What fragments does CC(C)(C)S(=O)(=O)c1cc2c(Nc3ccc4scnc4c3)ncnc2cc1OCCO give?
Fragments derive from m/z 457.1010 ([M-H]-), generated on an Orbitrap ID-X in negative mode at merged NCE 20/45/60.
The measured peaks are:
Intense [over 30%] | 457.099 [C21H21N4O4S2-] 305.049 [C16H9N4OS-] 293.049 [C15H9N4OS-] 291.034 [C15H7N4OS-]
Moderate [5 to 30%] | 319.065 [C17H11N4OS-] 292.041 277.054
Faint [up to 5%] | 259.062
